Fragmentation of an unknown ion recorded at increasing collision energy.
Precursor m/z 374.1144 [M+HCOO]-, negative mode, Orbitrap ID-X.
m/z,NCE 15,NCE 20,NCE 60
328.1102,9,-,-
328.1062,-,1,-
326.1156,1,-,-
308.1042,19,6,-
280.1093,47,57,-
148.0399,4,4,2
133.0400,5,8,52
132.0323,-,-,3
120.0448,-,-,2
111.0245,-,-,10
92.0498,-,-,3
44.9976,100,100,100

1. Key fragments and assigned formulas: 308.1042 C17H14N3O3-; 280.1093 C16H14N3O2-
2. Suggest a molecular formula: C17H16FN3O3
3. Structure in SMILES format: O=C(COc1ccccc1F)NCCn1cc(-c2ccoc2)cn1
